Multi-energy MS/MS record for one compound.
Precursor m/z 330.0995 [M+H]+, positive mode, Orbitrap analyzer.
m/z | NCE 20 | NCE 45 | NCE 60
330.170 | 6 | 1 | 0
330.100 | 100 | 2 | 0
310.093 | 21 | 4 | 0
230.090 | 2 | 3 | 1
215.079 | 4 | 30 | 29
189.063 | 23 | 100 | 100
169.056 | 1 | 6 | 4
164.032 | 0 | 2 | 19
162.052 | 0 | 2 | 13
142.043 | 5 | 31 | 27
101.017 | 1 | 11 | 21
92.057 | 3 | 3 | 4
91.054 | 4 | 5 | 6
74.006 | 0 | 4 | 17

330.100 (C13H15F3N5S+) is most intense at low collision energy but is overtaken by 189.063 (C8H8F3N2+) at high collision energy.
formula: C13H14F3N5S
smiles: Cc1nsc(N2CCN(c3ccc(C(F)(F)F)cn3)CC2)n1
